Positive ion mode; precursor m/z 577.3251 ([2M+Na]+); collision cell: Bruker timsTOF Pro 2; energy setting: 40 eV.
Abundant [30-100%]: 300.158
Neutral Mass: 277.1678
Formula: C16H23NO3
Fragments: 300.158 C16H23NNaO3+
